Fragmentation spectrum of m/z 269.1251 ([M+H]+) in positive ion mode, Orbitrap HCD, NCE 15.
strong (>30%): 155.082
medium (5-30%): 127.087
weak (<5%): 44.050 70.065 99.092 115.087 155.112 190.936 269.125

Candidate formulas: C11H22ClFN2S (+0.7 ppm), C8H17FN4O5 (-1.8 ppm), C11H16N4O4 (+2.5 ppm), C12H12N8 (-2.5 ppm), C14H15F3N2 (-3.4 ppm); 9 CHNOPSFCl formulas within 5 ppm
Molecular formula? C11H16N4O4
Chemical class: Organic acids and derivatives > Carboxylic acids and derivatives > Amino acids, peptides, and analogues
Structure, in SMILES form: CC(CN1CC(=O)NC(=O)C1)N1CC(=O)NC(=O)C1
So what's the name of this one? Dexrazoxane
